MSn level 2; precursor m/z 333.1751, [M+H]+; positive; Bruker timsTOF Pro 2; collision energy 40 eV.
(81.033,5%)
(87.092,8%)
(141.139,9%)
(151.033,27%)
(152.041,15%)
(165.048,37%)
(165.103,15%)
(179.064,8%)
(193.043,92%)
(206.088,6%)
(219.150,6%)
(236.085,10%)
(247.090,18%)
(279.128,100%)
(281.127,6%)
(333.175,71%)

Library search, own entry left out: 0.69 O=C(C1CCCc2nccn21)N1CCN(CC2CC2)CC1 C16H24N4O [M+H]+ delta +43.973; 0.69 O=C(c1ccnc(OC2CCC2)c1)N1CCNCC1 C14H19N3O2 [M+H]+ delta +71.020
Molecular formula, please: C17H24N4OS
Looking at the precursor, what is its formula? C17H25N4OS+
Assign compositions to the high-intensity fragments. 279.128 C13H19N4OS+; 247.090 C13H15N2OS+; 236.085 C11H14N3OS+; 193.043 C9H9N2OS+; 165.103 C9H13N2O+; 165.048 C8H9N2S+; 152.041 C7H8N2S+; 151.033 C7H7N2S+
Product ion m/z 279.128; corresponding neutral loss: C4H6
Proposed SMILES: c12nc(C)cn1c(CCC(=O)N1CCN(CC3CC3)CC1)cs2
